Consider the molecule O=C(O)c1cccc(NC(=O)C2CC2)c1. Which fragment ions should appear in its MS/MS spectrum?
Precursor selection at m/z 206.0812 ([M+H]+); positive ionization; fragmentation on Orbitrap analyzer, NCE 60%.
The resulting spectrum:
Medium [5-30%]: 77.038	92.049	95.049	136.039 | Strong [>30%]: 41.038	65.038	69.033	94.065
